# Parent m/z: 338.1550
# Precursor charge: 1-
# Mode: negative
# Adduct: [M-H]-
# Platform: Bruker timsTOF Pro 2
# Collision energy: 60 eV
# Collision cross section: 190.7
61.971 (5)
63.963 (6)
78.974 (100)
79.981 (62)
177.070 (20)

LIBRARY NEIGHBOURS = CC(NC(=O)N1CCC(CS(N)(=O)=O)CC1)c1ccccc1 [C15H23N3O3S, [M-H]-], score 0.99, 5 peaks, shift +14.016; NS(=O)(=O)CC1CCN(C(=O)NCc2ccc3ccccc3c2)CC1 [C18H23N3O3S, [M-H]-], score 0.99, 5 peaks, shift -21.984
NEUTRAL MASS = 339.1617
FORMULA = C16H25N3O3S
FRAGMENTS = 177.070 C6H13N2O2S-; 79.981 H2NO2S-; 78.974 HNO2S-; 63.963 O2S-; 61.971 NOS-
SMILES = CCc1ccccc1CNC(=O)N1CCC(CS(N)(=O)=O)CC1
